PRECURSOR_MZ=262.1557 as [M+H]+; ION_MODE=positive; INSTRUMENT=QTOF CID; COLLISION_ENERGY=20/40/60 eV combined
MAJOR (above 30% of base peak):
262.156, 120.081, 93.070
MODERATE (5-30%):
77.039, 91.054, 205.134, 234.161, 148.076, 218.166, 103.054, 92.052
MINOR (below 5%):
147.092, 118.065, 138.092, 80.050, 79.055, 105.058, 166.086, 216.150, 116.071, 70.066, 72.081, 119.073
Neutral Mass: 261.1477
Precursor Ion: C14H20N3O2+
Formula: C14H19N3O2
Smiles: CC1CN(C(=O)c2cccc(C(C)C)n2)CC(=O)N1
Name: 6-methyl-4-[6-(propan-2-yl)pyridine-2-carbonyl]piperazin-2-one
